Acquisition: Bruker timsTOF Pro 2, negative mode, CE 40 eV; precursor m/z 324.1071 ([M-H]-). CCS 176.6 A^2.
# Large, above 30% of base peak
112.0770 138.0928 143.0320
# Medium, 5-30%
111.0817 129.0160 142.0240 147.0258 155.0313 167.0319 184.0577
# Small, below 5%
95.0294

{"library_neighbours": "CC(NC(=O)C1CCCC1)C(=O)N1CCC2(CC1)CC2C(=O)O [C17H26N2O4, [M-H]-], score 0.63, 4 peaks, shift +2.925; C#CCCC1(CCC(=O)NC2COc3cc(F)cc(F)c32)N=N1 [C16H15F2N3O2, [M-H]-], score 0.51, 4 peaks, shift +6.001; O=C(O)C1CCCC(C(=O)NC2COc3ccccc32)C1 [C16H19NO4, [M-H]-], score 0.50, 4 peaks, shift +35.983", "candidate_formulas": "C11H15N7O5 (+2.8 ppm), C16H17F2NO4 (+5.6 ppm), C13H22Cl2FN3O (+6.1 ppm), C10H16N9O2P (-6.4 ppm); 50 CHNOPSFCl formulas within 10 ppm", "formula": "C16H17F2NO4", "fragments": "143.0320 C7H5F2O-; 138.0928 C8H12NO-; 112.0770 C6H10NO-", "name": "1-[(6,8-difluoro-3,4-dihydro-2H-1-benzopyran-3-yl)carbamoyl]cyclopentane-1-carboxylic acid", "smiles": "O=C(O)C1(C(=O)NC2COc3c(F)cc(F)cc3C2)CCCC1"}
